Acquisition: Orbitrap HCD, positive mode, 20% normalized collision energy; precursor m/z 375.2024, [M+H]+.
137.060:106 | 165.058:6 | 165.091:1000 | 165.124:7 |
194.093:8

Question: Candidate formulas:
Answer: C19H26N4O4 (-0.8 ppm), C16H30ClF3N2O2 (+0.9 ppm), C16H32F2O5S (+3.4 ppm); 33 CHNOPSFCl formulas within 5 ppm
Question: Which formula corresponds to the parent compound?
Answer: C19H26N4O4
Question: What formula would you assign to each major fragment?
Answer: 165.091 C10H13O2+, 137.060 C8H9O2+
Question: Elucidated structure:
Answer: CCOc1ccc(CNC(=O)N2CCCC(c3nc(C)no3)C2)cc1OC
